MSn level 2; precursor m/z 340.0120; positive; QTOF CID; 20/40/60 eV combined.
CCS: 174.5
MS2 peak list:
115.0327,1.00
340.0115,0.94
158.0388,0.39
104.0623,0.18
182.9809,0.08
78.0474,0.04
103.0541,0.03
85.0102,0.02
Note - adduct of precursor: [M+H]+. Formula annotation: C13H14BrN3OS. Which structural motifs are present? amide; benzene ring; aryl bromide. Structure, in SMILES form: CCc1nnsc1C(=O)NC(C)c1ccc(Br)cc1.
